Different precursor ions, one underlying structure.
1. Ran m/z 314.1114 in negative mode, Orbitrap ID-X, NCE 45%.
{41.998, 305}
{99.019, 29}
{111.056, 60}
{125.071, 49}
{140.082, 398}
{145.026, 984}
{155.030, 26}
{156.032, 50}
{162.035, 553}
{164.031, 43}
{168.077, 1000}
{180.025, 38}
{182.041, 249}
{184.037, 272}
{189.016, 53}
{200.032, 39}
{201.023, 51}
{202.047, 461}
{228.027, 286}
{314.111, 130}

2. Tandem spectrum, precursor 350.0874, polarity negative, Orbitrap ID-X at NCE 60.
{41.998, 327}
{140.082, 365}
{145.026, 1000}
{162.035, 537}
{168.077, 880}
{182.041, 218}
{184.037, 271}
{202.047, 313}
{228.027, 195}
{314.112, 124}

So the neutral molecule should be 315.1187 from 314.1114 as [M-H]-, 315.1180 from 350.0874 as [M+Cl]-.
Q: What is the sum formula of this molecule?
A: C14H16F3N3O2
Q: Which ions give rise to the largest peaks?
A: from the [M+Cl]- precursor, 184.037 C9H5F3N-; 168.077 C7H10N3O2-; 145.026 C7H4F3-; 140.082 C6H10N3O-; 41.998 CNO-
Q: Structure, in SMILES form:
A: O=C(CNC(=O)c1cccc(C(F)(F)F)c1)NC1CCNC1
